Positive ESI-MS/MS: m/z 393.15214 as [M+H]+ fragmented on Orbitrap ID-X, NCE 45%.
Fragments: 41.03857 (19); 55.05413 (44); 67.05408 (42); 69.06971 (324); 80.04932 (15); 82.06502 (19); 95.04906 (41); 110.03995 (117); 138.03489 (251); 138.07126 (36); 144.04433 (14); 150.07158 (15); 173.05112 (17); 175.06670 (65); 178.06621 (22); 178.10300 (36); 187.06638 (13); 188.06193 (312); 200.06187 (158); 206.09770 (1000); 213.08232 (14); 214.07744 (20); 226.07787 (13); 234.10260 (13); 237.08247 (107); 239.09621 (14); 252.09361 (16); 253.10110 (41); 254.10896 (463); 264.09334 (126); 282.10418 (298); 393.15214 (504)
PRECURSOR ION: C22H19F2N4O+
FRAGMENTS: 254.10896 C15H13FN3+, 206.09770 C12H13FNO+, 69.06971 C5H9+
FORMULA: C22H18F2N4O
GROUPS: amide; aniline nitrogen; nitrile; benzene ring; pyridine; piperidine; aryl fluoride
SMILES: c1nc2ccc(F)cc2c(N2CCC(C(=O)Nc3ccc(F)cc3)CC2)c1C#N
NAME: 1-(3-cyano-6-fluoroquinolin-4-yl)-N-(4-fluorophenyl)piperidine-4-carboxamide
